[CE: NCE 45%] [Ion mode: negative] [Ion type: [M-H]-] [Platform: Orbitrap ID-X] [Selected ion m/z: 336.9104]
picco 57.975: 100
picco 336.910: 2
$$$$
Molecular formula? C12H7BrN2OS2. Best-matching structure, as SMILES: c12c(-c3ccc(Br)cc3)csc1[nH]c(=S)[nH]c2=O.
